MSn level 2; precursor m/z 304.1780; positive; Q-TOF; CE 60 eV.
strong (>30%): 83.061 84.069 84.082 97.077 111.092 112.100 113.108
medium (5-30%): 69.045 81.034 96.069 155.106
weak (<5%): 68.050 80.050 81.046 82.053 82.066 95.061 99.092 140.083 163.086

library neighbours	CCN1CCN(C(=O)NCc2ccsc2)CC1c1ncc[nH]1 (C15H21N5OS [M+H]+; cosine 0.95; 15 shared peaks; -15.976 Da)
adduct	[M+H]+
neutral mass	303.1695
candidate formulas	C12H22FN5O3 (+0.2 ppm), C15H21N5O2 (+4.0 ppm), C12H22F5N3 (-8.8 ppm); 16 CHNOPSFCl formulas within 10 ppm
formula	C15H21N5O2
fragments	112.100 C6H12N2+; 111.092 C6H11N2+; 97.077 C5H9N2+
smiles	CCN1CCN(C(=O)NCc2ccoc2)CC1c1ncc[nH]1
name	4-ethyl-N-[(furan-3-yl)methyl]-3-(1H-imidazol-2-yl)piperazine-1-carboxamide
